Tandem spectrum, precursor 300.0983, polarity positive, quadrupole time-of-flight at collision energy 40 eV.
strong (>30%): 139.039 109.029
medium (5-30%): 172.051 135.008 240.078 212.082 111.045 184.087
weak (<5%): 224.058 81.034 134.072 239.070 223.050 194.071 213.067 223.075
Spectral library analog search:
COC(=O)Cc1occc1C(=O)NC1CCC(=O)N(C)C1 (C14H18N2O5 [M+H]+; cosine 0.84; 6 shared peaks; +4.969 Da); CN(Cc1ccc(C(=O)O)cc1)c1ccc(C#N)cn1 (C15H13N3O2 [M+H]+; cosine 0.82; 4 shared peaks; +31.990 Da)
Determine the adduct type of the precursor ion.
[M+H]+
Which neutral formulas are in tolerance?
C15H13N3O4 (+1.4 ppm), C12H20ClF2NOS (-4.0 ppm), C10H14ClN7O2 (+4.3 ppm), C13H18FN3S2 (-5.3 ppm), C11H19ClFNO5 (-8.5 ppm); 40 CHNOPSFCl formulas within 10 ppm
Composition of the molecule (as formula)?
C15H13N3O4
Which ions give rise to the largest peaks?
240.078 C13H10N3O2+; 224.058 C13H8N2O2+; 212.082 C12H10N3O+; 184.087 C11H10N3+; 139.039 C7H7O3+; 135.008 C7H3O3+; 111.045 C6H7O2+; 109.029 C6H5O2+
Write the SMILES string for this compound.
COC(=O)Cc1occc1C(=O)Nc1ccc2[nH]ncc2c1
Record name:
methyl 2-{3-[(1H-indazol-5-yl)carbamoyl]furan-2-yl}acetate
